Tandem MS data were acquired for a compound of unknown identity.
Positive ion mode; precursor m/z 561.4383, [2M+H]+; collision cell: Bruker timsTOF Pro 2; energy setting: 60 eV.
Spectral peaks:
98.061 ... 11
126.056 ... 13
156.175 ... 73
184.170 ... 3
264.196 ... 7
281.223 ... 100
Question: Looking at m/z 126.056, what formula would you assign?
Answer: C6H8NO2+
Question: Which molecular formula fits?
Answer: C16H28N2O2
Question: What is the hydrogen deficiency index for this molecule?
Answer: 4
Question: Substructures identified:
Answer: amide; lactam
Question: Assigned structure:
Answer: CCC1(CC)CCCN(C(=O)C2CCNC(=O)C2)CC1
